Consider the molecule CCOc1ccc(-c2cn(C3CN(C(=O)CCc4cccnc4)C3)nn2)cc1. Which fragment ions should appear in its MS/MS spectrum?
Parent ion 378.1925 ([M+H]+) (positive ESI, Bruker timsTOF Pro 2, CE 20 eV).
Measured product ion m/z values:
# 30-100%
163.088 [C9H11N2O+], 200.108, 217.134, 350.187, 378.194 [C21H24N5O2+]
# 5-30%
106.066 [C7H8N+], 134.061 [C8H8NO+], 149.097, 150.092, 151.089 [C8H11N2O+], 162.092 [C10H12NO+], 163.076, 172.076 [C11H10NO+], 188.108, 189.104 [C11H13N2O+], 216.127 [C11H14N5+], 295.145
# 0-5%
215.119 [C13H15N2O+], 218.119, 321.160
Ion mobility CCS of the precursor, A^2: 193.8
